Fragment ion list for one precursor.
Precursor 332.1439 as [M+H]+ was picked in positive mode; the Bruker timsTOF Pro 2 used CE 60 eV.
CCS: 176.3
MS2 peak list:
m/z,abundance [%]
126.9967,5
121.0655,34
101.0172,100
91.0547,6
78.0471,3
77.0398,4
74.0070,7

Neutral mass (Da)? 331.1354. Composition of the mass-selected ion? C17H22N3O2S+. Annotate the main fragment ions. 121.0655 C8H9O+, 101.0172 C3H5N2S+, 91.0547 C7H7+. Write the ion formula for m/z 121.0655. C8H9O+. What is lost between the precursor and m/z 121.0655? C9H13N3OS. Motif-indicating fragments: 91.0547 = benzyl/tropylium; 77.0398 = phenyl. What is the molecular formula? C17H21N3O2S. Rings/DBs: 9. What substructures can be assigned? methoxy; urea; benzene ring; thiazole. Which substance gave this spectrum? 2-(4-methoxyphenyl)-N-(1,3-thiazol-2-yl)azepane-1-carboxamide. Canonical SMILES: COc1ccc(C2CCCCCN2C(=O)Nc2nccs2)cc1.
